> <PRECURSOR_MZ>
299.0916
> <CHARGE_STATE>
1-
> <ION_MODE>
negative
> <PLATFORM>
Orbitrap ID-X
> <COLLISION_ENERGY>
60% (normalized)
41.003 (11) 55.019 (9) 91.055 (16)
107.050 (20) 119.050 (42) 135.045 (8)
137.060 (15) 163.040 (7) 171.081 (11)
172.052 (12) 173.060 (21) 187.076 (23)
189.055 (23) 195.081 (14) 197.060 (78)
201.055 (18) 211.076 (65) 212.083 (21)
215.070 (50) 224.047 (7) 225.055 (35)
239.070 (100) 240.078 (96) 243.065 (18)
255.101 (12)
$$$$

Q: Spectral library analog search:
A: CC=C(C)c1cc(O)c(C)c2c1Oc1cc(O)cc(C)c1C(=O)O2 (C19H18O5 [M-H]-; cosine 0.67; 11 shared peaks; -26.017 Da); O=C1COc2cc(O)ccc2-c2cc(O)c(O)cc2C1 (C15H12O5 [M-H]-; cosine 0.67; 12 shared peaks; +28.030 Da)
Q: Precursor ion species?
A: [M-H]-
Q: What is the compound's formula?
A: C17H16O5
Q: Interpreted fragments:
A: 243.065 C14H11O4-, 240.078 C15H12O3-, 239.070 C15H11O3-, 225.055 C14H9O3-, 212.083 C14H12O2-, 211.076 C14H11O2-, 119.050 C8H7O-, 107.050 C7H7O-
Q: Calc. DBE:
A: 10
Q: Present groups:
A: lactone, phenol, benzene ring
Q: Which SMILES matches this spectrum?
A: O=C1Oc2c(C)c(O)cc(C)c2Oc2c(C)c(O)cc(C)c21
